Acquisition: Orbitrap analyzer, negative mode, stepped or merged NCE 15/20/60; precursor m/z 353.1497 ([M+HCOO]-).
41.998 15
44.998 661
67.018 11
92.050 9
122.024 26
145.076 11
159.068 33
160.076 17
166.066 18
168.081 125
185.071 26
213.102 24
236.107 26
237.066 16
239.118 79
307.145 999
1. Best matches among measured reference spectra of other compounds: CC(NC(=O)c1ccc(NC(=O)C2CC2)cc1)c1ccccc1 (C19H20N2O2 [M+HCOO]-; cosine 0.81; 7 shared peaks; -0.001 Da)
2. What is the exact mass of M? 308.1525
3. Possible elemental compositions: C14H21ClN6 (-0.4 ppm), C19H20N2O2 (-3.2 ppm), C10H22FN6O2P (-3.5 ppm), C12H25N2O5P (+4.5 ppm), C17H19F3N2 (+4.8 ppm); 14 CHNOPSFCl formulas within 5 ppm
4. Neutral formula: C19H20N2O2
5. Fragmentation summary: 307.145 C19H19N2O2-, 239.118 C15H15N2O-, 168.081 C12H10N-
6. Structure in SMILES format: CCN(C(=O)c1cccc(NC(=O)C2CC2)c1)c1ccccc1
